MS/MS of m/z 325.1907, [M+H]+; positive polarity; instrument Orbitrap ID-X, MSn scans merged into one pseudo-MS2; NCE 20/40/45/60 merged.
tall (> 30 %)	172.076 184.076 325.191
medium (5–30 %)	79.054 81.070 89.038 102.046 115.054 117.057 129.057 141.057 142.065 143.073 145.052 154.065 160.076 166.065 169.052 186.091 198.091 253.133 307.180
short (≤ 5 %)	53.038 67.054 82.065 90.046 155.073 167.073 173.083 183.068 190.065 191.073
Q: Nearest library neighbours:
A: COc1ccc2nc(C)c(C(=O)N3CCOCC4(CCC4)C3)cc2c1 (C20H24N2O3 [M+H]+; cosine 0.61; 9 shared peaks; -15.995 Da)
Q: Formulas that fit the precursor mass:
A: C20H24N2O2 (-1.1 ppm), C11H26FN6O2P (-1.4 ppm), C12H26ClFN6O (-2.0 ppm), C14H30Cl2N4 (-4.1 ppm), C17H25FN2O3 (-4.6 ppm); 13 CHNOPSFCl formulas within 5 ppm
Q: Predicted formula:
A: C20H24N2O2
Q: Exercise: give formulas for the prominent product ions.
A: 186.091 C12H12NO+; 184.076 C12H10NO+; 172.076 C11H10NO+; 169.052 C11H7NO+; 160.076 C10H10NO+; 141.057 C10H7N+; 117.057 C8H7N+; 79.054 C6H7+
Q: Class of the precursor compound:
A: Alkaloids and derivatives > Cinchona alkaloids
Q: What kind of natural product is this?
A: Alkaloids > Tryptophan alkaloids
Q: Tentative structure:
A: c12cc(OC)ccc1nccc2C(O)C1CC2CCN1CC2C=C
Q: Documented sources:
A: Cinchona calisaya, Cinchona pubescens, Cinchona officinalis, among others
